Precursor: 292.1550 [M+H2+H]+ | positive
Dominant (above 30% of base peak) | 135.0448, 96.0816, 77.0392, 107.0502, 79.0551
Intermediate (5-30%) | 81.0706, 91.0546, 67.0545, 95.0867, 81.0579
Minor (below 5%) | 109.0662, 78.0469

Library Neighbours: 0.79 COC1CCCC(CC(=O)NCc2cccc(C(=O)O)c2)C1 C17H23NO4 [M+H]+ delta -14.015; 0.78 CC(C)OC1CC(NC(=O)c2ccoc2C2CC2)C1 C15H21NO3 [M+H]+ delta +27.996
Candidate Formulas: C9H19N7O2S (-0.1 ppm), C16H19NO4 (+2.3 ppm), C17H15N5 (-2.3 ppm), C14H21F2NOS (+3.0 ppm), C10H20N5O3P (+5.9 ppm); 22 CHNOPSFCl formulas within 10 ppm
Formula: C16H19NO4
Precursor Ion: C16H22NO4+
Diagnostic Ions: 77.0392 = phenyl
Smiles: CC1(C)COc2c(C(=O)N3CCCC3C(=O)O)cccc21
Name: 1-(3,3-dimethyl-2,3-dihydro-1-benzofuran-7-carbonyl)pyrrolidine-2-carboxylic acid
Instrument: Bruker timsTOF Pro 2
Collision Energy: 60 eV
Ccs: 167.3
